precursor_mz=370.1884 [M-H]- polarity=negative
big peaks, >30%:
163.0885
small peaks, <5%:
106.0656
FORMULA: C19H25N5O3
FRAGMENTS: 163.0885 C9H11N2O-
SMILES: Cn1nccc1C1CC(NC(=O)NCC(=O)NCc2ccccc2)CCO1
INSTRUMENT: Bruker timsTOF Pro 2
COLLISION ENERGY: 40 eV
CCS: 194.4
